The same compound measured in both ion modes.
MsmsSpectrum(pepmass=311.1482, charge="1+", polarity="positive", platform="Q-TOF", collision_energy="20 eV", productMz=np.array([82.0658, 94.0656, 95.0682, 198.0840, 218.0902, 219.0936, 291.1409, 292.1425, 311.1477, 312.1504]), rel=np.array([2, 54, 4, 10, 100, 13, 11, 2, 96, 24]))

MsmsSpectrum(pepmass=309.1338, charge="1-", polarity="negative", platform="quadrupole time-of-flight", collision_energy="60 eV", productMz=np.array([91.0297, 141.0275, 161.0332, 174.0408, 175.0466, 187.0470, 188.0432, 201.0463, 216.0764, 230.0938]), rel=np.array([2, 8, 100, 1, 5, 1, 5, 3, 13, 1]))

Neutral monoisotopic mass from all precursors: 310.1409 from 311.1482 as [M+H]+, 310.1411 from 309.1338 as [M-H]-.
formula: C15H17F3N4
fragments: from the [M-H]- precursor, 216.0764 C9H9F3N3-; 188.0432 C7H5F3N3-; 161.0332 C6H4F3N2-; 141.0275 C6H3F2N2-
smiles: C1(c2nc(C(F)(F)F)c[nH]2)CCN(Cc2cccnc2)CC1
